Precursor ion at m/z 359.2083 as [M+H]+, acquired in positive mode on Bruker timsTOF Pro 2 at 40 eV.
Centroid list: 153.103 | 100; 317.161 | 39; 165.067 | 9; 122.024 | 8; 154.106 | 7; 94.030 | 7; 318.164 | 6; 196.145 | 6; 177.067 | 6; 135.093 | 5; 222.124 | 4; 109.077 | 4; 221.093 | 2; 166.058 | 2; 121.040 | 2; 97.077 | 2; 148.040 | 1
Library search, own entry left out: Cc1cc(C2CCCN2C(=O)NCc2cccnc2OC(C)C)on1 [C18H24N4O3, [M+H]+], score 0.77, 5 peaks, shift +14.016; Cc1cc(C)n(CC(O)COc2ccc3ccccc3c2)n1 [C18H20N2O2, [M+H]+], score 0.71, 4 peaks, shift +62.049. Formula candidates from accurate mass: C12H26N10OS (-0.4 ppm), C19H26N4O3 (+1.5 ppm), C15H32ClFN2O4 (-6.8 ppm), C13H31ClN4O5 (+7.6 ppm), C15H22N10O (+9.0 ppm); 45 CHNOPSFCl formulas within 10 ppm. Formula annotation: C19H26N4O3. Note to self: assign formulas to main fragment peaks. 317.161 C16H21N4O3+, 196.145 C10H18N3O+, 177.067 C9H9N2O2+, 165.067 C8H9N2O2+, 153.103 C8H13N2O+, 135.093 C8H11N2+, 122.024 C6H4NO2+, 94.030 C5H4NO+. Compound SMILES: Cc1cc(C)n(CC2CN(C(=O)c3cccc(OC(C)C)n3)CCO2)n1. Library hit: 2-[(3,5-dimethyl-1H-pyrazol-1-yl)methyl]-4-[6-(propan-2-yloxy)pyridine-2-carbonyl]morpholine.
